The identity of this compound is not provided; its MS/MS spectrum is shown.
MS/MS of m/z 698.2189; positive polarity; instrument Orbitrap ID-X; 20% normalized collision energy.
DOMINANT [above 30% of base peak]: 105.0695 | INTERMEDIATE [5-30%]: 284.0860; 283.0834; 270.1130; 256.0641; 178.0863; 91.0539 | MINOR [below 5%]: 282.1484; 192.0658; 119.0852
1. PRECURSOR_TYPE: [M+NH4]+
2. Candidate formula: C34H36N2O9S2
3. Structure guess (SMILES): COC(=O)CN(c1ccc(CN(c2ccc(OCc3ccc(C)cc3)c(C(=O)OC)c2)S(=O)(=O)Cc2ccccc2)cc1)S(C)(=O)=O
4. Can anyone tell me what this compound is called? PTP1B-IN-2
